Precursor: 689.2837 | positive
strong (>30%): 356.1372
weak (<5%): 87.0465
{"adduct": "[2M+Na]+", "formula": "C20H19N3O2", "fragments": "356.1372 C20H19N3NaO2+", "smiles": "c12cccc(C(=O)Nc3ccc4c(c3)CCC(=O)N4CC)c1[nH]cc2", "instrument": "Bruker timsTOF Pro 2", "collision_energy": "stepped 20/40/60 eV", "ccs": "275.3"}
